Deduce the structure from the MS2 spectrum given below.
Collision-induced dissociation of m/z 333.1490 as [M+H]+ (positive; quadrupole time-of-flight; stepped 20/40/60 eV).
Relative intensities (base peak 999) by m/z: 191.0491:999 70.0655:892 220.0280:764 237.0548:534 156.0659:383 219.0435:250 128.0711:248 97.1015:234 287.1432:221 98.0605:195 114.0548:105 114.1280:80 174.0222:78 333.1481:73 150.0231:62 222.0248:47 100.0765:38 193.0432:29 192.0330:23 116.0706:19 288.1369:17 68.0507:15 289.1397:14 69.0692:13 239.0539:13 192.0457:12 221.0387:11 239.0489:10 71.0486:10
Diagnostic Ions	70.0655 = pyrrolinium (proline/pyrrolidine immonium)
Formula	C14H24N2O5S
Groups	carboxylic acid; amide; sulfonamide; pyrrolidine
Smiles	CC1CCC(NS(=O)(=O)CC(=O)N2CCCC2C(=O)O)CC1
